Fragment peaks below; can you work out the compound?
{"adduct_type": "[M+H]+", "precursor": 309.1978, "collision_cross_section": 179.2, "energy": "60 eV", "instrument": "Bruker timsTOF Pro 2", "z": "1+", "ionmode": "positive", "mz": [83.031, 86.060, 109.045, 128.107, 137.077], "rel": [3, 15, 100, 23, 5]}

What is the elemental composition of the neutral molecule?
C17H25FN2O2
Structure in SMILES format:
CCCNC(=O)CCCC(=O)NC(C)(C)c1ccc(F)cc1
